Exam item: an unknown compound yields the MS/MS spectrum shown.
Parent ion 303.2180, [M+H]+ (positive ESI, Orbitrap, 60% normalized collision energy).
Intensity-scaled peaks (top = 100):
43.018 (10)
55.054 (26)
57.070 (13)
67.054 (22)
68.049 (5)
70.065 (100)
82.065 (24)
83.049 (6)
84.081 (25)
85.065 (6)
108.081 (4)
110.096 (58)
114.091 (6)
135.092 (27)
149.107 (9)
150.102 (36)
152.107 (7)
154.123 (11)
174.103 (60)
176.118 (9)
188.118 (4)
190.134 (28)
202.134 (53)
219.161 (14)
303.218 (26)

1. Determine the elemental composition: C17H26N4O
2. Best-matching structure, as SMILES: c1nc2c(c(NC3CCN(C4CCOCC4)C3)n1)CCCC2
